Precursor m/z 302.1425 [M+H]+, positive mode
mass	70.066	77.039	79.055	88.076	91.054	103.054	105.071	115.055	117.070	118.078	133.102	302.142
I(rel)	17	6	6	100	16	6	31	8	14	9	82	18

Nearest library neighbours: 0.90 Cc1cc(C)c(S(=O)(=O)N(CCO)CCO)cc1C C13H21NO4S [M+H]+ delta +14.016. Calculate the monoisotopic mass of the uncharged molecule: 301.1348. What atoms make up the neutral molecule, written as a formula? C14H23NO4S. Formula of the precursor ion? C14H24NO4S+. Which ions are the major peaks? 133.102 C10H13+; 118.078 C9H10+; 117.070 C9H9+; 115.055 C9H7+; 88.076 C4H10NO+; 77.039 C6H5+; 70.066 C4H8N+. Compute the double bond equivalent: 4. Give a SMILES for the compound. Cc1cc(C)c(C)c(S(=O)(=O)N(CCO)CCO)c1C. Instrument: Bruker timsTOF Pro 2. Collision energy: stepped 20/40/60 eV. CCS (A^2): 162.2.
